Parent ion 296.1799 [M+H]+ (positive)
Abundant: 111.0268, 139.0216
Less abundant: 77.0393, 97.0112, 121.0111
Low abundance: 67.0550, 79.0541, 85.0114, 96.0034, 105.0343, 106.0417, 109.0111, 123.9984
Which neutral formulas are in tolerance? C10H20F3N7 (-2.0 ppm), C15H25N3OS (+2.7 ppm), C14H30ClNOS (-3.5 ppm), C12H29N3OS2 (-8.7 ppm); 15 CHNOPSFCl formulas within 10 ppm
Write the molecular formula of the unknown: C15H25N3OS
How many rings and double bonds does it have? 5
Functional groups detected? amide, tertiary amine, piperazine, thiophene
Give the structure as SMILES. CCc1ccsc1C(=O)NCCCN1CCN(C)CC1
Which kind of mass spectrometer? Bruker timsTOF Pro 2
Collision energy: 60 eV
CCS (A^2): 170.1
